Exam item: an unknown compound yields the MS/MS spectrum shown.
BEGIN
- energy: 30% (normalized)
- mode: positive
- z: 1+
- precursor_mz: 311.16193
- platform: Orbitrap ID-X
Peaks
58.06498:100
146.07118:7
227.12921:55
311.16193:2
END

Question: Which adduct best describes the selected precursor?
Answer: [M+H]+
Question: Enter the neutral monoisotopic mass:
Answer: 310.1542
Question: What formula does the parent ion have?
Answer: C16H19N6O+
Question: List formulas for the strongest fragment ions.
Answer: 227.12921 C13H15N4+; 146.07118 C8H8N3+; 58.06498 C3H8N+
Question: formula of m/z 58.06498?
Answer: C3H8N+
Question: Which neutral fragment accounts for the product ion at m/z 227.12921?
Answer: C3H4N2O
Question: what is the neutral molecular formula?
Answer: C16H18N6O
Question: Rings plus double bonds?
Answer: 11
Question: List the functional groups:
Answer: tertiary amine, aniline nitrogen, nitrile, pyridine, pyrrolidine
Question: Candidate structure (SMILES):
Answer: Cc1nnc(CN2CC3CN(c4ccc(C#N)cn4)CC3C2)o1
